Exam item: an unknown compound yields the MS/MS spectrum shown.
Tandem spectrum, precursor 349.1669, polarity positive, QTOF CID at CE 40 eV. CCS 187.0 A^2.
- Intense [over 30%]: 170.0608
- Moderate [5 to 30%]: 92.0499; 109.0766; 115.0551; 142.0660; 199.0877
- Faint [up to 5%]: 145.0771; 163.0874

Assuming [M+H]+, subtracting the adduct gives 349.1669 - 1.0073 = 348.1596 Da for the neutral.
The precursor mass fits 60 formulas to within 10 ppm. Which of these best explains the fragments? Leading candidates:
C17H21FN4O3 -0.4 ppm, 100%
C18H25N2O3P -1.9 ppm, 100%
C19H25ClN2O2 -2.4 ppm, 100%
C20H20N4O2 +2.9 ppm, 100%
Tied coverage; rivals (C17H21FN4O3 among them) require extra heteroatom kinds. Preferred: C20H20N4O2, +2.9 ppm, RDBE 13.
Working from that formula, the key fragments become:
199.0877 C12H11N2O+, loss of C8H10N2O
170.0608 C11H8NO+, loss of C9H13N3O
145.0771 C9H9N2+, loss of C11H12N2O2
142.0660 C10H8N+, loss of C10H13N3O2
109.0766 C6H9N2+, loss of C14H12N2O2
92.0499 C6H6N+, loss of C14H15N3O2
The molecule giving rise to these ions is Cc1ccc2cc(C(=O)NCCC(=O)NCc3ccccn3)ccc2n1 (C20H20N4O2).
